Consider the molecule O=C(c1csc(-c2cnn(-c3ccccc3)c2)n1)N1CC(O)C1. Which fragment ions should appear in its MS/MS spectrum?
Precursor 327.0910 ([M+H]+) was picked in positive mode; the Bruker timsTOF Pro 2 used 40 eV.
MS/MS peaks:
(155.0611,22)
(169.0645,194)
(175.0331,46)
(182.0719,951)
(194.0720,23)
(226.0443,448)
(254.0388,999)
(272.0499,58)
